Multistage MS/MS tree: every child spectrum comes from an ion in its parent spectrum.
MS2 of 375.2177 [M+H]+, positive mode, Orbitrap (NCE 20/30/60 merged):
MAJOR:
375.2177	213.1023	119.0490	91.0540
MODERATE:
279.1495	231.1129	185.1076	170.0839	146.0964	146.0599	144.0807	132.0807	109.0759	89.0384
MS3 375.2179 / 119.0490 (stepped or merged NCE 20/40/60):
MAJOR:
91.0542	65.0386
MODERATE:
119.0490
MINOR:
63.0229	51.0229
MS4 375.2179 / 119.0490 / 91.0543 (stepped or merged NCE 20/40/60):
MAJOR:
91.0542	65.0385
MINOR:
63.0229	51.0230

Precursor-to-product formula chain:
C23H27N4O+, minus C15H20N4 gives C8H7O+, minus CO gives C7H7+
1. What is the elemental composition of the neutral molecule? C23H26N4O
2. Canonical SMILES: Cc1cc(C)n(Cc2cccc(C(=O)N3CC(N)C(c4ccccc4)C3)c2)n1
3. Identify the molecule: (3S,4R)-1-{3-[(3,5-dimethyl-1H-pyrazol-1-yl)methyl]benzoyl}-4-phenylpyrrolidin-3-amine
